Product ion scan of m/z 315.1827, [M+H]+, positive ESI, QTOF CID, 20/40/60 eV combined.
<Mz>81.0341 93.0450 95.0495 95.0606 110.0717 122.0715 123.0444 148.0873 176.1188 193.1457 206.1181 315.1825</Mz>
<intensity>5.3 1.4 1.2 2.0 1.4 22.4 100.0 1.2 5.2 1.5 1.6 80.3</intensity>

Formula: C17H22N4O2
Smiles: Cc1cc(C(=O)NC2CCN(c3ncncc3C)CC2)c(C)o1
Name: 2,5-dimethyl-N-[1-(5-methylpyrimidin-4-yl)piperidin-4-yl]furan-3-carboxamide
